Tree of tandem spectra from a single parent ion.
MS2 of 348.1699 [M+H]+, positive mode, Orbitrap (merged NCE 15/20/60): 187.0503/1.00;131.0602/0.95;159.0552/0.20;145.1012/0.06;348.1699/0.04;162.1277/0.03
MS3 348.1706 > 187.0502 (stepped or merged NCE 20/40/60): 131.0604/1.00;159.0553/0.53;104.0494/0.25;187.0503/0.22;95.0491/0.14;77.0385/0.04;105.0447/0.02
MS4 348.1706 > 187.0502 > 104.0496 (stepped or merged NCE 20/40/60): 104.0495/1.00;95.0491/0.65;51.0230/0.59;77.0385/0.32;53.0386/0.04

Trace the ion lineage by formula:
C21H22N3O2+ -(C11H15N)-> C10H7N2O2+ -(C3HNO2)-> C7H6N+
formula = C21H21N3O2
smiles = CC1(C)CN(C(=O)Cn2c(=O)cnc3ccccc32)C1c1ccccc1
